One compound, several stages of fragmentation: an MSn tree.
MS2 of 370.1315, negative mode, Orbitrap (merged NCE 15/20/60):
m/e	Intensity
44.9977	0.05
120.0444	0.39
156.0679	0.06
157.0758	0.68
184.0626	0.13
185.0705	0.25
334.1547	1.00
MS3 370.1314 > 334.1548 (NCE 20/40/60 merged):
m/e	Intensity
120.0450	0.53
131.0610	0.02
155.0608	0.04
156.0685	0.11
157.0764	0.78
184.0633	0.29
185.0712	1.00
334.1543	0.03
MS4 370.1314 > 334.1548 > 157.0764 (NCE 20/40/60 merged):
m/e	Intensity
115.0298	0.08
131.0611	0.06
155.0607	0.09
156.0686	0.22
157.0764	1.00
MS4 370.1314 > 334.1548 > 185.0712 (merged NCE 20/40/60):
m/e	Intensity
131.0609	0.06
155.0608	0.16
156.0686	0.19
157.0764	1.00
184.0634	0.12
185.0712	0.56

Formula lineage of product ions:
C20H21ClN3O2- -(ClH)-> C20H20N3O2- -(C10H11NO2)-> C10H9N2-
C20H21ClN3O2- -(ClH)-> C20H20N3O2- -(C9H11NO)-> C11H9N2O-
Question: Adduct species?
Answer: [M+Cl]-
Question: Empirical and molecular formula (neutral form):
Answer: C20H21N3O2
Question: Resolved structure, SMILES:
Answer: CCOc1ccc(N2CC(c3nc4ccc(C)cc4[nH]3)CC2=O)cc1
